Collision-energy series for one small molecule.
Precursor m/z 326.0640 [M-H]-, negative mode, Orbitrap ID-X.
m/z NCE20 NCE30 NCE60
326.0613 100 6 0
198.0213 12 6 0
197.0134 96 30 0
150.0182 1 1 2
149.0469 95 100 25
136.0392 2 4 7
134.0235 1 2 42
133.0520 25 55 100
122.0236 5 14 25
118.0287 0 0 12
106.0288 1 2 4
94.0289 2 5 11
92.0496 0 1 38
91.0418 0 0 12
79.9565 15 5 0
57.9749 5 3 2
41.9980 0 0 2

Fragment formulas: 133.0520 C8H7NO-, 118.0287 C7H4NO-, 92.0496 C6H6N-, 91.0418 C6H5N-. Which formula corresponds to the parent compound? C13H17N3O3S2. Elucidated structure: c1(NC(C)=O)ccc(S(=O)(=O)N2CCN=C2SCC)cc1.
